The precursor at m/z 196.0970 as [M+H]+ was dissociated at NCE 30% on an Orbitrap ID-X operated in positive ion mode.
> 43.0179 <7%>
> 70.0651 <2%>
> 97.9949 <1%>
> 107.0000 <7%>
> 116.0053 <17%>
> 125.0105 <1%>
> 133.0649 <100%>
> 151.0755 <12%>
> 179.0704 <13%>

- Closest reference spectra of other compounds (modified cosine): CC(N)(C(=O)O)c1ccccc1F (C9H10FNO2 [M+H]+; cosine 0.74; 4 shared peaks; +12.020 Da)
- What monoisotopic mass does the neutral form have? 195.0895
- Predicted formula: C10H13NO3
- Molecular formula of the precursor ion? C10H14NO3+
- What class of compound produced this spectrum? Organic acids and derivatives / Carboxylic acids and derivatives
- Structure, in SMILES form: COc1ccc(C(C)(N)C(=O)O)cc1
- What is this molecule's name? 2-amino-2-(4-methoxyphenyl)propanoic acid
